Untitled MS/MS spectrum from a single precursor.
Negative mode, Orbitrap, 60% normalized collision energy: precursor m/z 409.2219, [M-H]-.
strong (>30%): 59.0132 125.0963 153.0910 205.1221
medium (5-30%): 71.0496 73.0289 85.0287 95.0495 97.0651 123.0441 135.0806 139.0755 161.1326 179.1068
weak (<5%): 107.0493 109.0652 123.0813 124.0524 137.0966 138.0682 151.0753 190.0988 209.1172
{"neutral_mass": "410.2305", "precursor_ion": "C22H33O7-", "fragments": "205.1221 C13H17O2-; 161.1326 C12H17-; 153.0910 C9H13O2-; 139.0755 C8H11O2-; 135.0806 C9H11O-; 125.0963 C8H13O-; 85.0287 C4H5O2-; 59.0132 C2H3O2-", "diagnostic_ions": "59.0132 = acetate or sugar cross-ring ion", "formula": "C22H34O7", "rdbe": "6", "class": "Lipids and lipid-like molecules / Prenol lipids", "np_class": "Terpenoids / Diterpenoids", "groups": "ester; ketone; alcohol", "name": "Isoforskolin", "smiles": "C=CC1(C)CC(=O)C2(O)C(C)(O1)C(O)C(OC(C)=O)C1C(C)(C)CCC(O)C12C"}
